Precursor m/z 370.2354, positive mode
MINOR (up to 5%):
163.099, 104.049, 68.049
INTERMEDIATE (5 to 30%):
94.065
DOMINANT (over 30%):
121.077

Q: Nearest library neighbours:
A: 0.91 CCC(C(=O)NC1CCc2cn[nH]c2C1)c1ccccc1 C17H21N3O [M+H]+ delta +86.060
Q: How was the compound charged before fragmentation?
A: [M+H]+
Q: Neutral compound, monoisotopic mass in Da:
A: 369.2277
Q: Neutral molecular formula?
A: C19H27N7O
Q: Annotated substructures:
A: amide; secondary amine; pyrrolidine; imidazole; pyrimidine
Q: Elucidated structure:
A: CNC(=O)c1nc(C)c(C)c(N2CCC(NCc3cnc4n3CCC4)C2)n1
Q: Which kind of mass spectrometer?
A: Bruker timsTOF Pro 2
Q: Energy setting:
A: 60 eV
Q: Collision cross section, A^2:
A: 186.2
